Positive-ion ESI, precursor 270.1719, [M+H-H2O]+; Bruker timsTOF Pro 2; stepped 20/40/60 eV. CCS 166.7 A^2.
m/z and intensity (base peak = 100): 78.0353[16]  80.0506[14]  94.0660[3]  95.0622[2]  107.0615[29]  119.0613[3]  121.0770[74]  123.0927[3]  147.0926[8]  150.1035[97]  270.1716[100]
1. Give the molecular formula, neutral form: C15H21N5O
2. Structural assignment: CCn1cc(C2OCCC2CNc2ncc(C)cn2)cn1
3. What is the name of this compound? rac-N-{[(2R,3S)-2-(1-ethyl-1H-pyrazol-4-yl)oxolan-3-yl]methyl}-5-methylpyrimidin-2-amine
